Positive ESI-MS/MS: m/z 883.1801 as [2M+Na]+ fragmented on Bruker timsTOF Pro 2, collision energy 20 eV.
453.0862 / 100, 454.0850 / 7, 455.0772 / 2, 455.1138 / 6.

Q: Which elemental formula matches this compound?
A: C21H20Cl2N4O2
